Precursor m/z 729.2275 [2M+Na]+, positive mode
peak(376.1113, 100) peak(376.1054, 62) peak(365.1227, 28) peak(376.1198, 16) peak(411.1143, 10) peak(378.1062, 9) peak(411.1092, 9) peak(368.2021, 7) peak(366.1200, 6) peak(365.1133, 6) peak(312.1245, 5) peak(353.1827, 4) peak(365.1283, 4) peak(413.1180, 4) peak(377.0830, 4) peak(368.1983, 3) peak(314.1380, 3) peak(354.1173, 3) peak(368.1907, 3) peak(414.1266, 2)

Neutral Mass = 353.1198
Formula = C19H19N3O2S
Instrument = Bruker timsTOF Pro 2
Collision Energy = 40 eV
Ccs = 258.5
